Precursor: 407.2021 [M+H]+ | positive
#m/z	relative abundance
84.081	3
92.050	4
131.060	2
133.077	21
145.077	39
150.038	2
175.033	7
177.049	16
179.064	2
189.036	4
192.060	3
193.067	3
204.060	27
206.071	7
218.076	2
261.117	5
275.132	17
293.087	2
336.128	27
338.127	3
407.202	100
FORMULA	C22H26N6S
NEUTRAL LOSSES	C4H9N (pyrrolidine) to 336.128
GROUPS	tertiary amine; benzene ring; pyrrolidine; thiophene; imidazole; pyrimidine
SMILES	Cc1sc2nc(CN3CCCC3)nc(NCc3nc4ccccc4n3C)c2c1C
INSTRUMENT	Bruker timsTOF Pro 2
COLLISION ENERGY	20/40/60 eV combined
CCS	196.7
